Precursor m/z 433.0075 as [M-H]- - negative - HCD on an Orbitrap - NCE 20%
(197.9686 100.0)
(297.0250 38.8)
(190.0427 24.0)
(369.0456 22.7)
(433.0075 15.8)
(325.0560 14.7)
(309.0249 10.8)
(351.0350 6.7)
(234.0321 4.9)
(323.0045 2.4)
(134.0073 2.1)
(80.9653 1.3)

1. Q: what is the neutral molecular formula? C19H15ClN2O4S2
2. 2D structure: O=C(O)CCCc1cc2cc(Cl)ccc2n1S(=O)(=O)c1ccc2ncsc2c1
3. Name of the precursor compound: Lanifibranor
